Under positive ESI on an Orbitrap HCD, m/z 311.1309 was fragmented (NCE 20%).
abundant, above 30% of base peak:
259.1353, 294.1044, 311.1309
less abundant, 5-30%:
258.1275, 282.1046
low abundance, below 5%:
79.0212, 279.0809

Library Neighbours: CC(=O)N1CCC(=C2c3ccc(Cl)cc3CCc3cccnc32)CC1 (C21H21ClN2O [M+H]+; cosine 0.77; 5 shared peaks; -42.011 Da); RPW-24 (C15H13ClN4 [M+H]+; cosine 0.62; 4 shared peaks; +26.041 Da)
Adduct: [M+H]+
Formula: C19H19ClN2
Precursor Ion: C19H20ClN2+
Neutral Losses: H3N (ammonia) to 294.1044
Name: Desloratadine
Smiles: Clc1ccc2c(c1)CCc1cccnc1C2=C1CCNCC1
